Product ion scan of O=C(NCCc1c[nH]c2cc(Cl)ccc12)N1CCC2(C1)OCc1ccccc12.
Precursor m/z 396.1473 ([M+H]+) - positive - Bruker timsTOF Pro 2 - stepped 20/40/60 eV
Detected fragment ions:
91.055 33
103.055 18
117.068 26
129.070 42
130.067 15
131.086 94
143.074 49
146.061 29
158.097 59
174.056 60
176.108 100
178.043 54
202.087 91
396.148 92
